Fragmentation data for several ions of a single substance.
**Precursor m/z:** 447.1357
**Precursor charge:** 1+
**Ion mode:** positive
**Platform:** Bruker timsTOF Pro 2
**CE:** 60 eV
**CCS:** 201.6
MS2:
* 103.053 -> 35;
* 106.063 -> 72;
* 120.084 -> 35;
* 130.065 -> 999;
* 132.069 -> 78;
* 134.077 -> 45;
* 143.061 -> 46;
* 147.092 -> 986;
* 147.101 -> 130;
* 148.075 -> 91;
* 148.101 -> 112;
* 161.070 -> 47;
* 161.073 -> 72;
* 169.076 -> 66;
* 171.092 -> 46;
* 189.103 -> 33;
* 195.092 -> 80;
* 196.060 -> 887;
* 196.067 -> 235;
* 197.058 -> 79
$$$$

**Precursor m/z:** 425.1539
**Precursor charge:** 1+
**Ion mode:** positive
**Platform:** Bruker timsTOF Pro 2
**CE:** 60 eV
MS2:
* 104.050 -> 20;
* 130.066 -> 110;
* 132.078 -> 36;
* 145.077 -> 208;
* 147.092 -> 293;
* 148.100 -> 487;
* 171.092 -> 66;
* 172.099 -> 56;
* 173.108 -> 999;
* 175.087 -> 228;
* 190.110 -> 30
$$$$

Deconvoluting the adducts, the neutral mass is 424.1465 from 447.1357 as [M+Na]+, 424.1466 from 425.1539 as [M+H]+.
FORMULA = C23H24N2O4S
FRAGMENTS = from the [M+H]+ precursor, 175.087 C10H11N2O+; 173.108 C11H13N2+; 148.100 C9H12N2+; 147.092 C9H11N2+; 145.077 C9H9N2+
SMILES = CCOc1ccc(S(=O)(=O)N2CCCc3cccc(NC(C)=O)c32)c2ccccc12
